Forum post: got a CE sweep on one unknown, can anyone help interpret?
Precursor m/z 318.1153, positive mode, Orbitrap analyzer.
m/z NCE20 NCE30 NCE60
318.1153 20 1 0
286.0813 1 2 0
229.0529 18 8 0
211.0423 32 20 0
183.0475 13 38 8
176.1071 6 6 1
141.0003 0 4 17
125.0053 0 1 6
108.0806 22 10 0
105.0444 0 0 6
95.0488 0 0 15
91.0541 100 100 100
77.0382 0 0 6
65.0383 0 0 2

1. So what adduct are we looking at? [M+H]+
2. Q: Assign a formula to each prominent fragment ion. 211.0423 C10H11O3S+; 183.0475 C9H11O2S+; 141.0003 C6H5O2S+; 108.0806 C7H10N+; 91.0541 C7H7+
3. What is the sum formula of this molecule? C17H19NO3S
4. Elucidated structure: O=C(CCCS(=O)(=O)c1ccccc1)NCc1ccccc1
5. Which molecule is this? N-benzyl-4-(phenylsulfonyl)butanamide
